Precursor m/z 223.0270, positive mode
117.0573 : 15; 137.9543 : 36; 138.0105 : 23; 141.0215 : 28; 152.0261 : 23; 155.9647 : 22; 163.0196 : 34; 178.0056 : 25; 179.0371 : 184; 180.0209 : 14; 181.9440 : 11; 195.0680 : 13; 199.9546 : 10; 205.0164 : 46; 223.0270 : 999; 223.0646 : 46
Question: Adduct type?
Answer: [M+H]+
Question: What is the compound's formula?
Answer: C10H7ClN2O2
Question: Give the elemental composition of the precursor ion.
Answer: C10H8ClN2O2+
Question: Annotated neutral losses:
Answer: H2O (water) to 205.0164, CO2 (carbon dioxide) to 179.0371
Question: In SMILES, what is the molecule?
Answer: O=C(O)c1cnn(-c2ccccc2Cl)c1
Question: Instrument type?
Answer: Orbitrap ID-X
Question: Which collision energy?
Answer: 20% (normalized)
